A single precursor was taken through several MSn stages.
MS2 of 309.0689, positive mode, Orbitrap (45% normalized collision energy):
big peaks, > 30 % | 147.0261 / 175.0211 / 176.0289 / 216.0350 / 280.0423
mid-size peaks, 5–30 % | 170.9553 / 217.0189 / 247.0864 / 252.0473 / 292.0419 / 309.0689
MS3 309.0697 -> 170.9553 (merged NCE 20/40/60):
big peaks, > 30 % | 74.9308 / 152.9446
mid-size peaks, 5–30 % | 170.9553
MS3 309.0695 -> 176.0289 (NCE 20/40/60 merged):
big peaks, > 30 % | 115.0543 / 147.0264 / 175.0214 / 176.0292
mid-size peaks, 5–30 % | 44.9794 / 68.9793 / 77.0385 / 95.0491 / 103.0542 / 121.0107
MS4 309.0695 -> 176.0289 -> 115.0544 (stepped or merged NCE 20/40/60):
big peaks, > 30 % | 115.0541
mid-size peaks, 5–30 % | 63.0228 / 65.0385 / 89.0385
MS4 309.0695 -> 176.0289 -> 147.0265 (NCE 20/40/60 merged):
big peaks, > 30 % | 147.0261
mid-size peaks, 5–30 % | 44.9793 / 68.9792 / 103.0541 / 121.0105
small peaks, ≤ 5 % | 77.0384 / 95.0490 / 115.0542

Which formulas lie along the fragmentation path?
C17H13N2O2S+ -(C7H5N2O)-> C10H8OS+ -(CHO)-> C9H7S+
What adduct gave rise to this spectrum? [M+H-H2O]+. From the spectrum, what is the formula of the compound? C17H14N2O3S. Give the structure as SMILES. OC(CNc1nc2ccccc2o1)c1ccc(-c2ccco2)s1.
